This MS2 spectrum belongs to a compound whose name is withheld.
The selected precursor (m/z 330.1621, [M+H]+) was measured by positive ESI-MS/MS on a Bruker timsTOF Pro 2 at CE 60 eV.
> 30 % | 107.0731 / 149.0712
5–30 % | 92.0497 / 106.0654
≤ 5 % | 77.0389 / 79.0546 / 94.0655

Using [M+H]+, the arithmetic 330.1621 - 1.0073 gives 329.1548 Da for M.
Filtering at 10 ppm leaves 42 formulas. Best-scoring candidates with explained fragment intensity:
C18H20FN3O2 +2.6 ppm, 100%
C10H19N9O4 -3.6 ppm, 100%
C21H19N3O +6.1 ppm, 100%
Same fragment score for C18H20FN3O2 and C10H19N9O4; reported formula C18H20FN3O2 (error +2.6 ppm, RDBE 10).
Annotated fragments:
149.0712 C8H9N2O+, loss of C10H12FNO
107.0731 C7H9N+, loss of C11H12FN2O2
106.0654 C7H8N+, loss of C11H13FN2O2
92.0497 C6H6N+, loss of C12H15FN2O2
Solution: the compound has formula C18H20FN3O2 and SMILES Cc1ccc(CNC(=O)N2CCOC(c3cccc(F)c3)C2)cn1.
